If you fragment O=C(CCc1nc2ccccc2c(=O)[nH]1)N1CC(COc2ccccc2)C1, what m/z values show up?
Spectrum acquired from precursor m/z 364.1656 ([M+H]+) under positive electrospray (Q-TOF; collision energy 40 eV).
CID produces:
# +++, >30%
173.0718; 201.0667
# ++, 5-30%
91.0544; 147.0811
# +, <5%
107.0495; 119.0860
CCS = 189.3
